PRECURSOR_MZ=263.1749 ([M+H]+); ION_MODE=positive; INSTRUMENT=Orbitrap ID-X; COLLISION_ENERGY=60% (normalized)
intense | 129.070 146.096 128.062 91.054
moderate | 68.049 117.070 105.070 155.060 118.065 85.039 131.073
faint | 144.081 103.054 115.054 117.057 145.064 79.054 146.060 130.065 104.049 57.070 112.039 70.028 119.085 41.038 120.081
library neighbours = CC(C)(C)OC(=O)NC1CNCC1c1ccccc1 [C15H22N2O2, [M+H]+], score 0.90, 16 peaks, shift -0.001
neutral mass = 262.1681
candidate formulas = C10H23ClN6 (+1.3 ppm), C15H22N2O2 (-1.9 ppm), C8H19FN8O (+4.0 ppm), C8H22N8S (-4.5 ppm)
formula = C15H22N2O2
fragments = 146.096 C10H12N+; 129.070 C10H9+; 128.062 C10H8+
rdbe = 6
smiles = CC(C)(C)OC(=O)N1CC(N)C(c2ccccc2)C1
name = tert-butyl (3S,4R)-3-amino-4-phenylpyrrolidine-1-carboxylate
